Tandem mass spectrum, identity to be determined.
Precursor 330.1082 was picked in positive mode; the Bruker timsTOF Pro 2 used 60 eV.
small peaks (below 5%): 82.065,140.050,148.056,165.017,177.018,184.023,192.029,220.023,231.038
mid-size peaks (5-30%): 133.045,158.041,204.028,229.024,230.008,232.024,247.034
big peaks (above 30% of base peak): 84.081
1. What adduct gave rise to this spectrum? [M+H]+
2. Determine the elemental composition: C17H16FN3OS
3. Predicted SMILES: O=c1[nH]c(CN2CCCC2)nc2cc(-c3ccc(F)cc3)sc12
4. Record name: 6-(4-fluorophenyl)-2-[(pyrrolidin-1-yl)methyl]-3H,4H-thieno[3,2-d]pyrimidin-4-one
